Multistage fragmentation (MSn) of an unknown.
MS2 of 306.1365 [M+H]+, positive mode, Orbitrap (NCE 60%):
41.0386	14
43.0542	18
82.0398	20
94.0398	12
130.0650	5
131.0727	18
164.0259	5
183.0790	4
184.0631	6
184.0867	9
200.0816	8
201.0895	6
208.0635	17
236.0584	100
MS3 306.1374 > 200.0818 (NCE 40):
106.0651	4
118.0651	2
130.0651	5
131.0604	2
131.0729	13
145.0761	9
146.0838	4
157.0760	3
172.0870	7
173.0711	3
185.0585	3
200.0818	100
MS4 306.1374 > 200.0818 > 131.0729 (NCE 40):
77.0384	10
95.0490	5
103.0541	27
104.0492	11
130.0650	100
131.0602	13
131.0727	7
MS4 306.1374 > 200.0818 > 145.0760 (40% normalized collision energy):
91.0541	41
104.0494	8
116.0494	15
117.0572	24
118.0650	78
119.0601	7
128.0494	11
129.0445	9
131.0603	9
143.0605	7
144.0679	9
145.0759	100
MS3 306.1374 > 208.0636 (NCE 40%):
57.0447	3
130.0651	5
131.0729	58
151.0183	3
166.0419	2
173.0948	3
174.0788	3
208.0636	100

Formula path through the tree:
C16H21ClN3O+ -(C5H11Cl)-> C11H10N3O+ -(C2HNO)-> C9H9N2+
C16H21ClN3O+ -(C6H10O)-> C10H11ClN3+
{"formula": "C16H20ClN3O", "smiles": "Cc1c(Cl)cccc1-n1ccnc(NCCC(C)C)c1=O"}
